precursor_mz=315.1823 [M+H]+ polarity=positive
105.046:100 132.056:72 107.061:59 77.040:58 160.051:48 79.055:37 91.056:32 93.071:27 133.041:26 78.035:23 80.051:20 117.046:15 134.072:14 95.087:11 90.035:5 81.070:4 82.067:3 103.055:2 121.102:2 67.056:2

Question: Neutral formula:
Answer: C17H22N4O2
Question: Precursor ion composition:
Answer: C17H23N4O2+
Question: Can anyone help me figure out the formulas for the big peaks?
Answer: 132.056 C7H6N3+; 107.061 C6H7N2+; 77.040 C6H5+
Question: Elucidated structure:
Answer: O=C(NCC1CCCC2(CCC2)O1)Nc1cnn2ccccc12
Question: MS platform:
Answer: Bruker timsTOF Pro 2
Question: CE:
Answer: 60 eV
Question: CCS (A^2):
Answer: 178.3
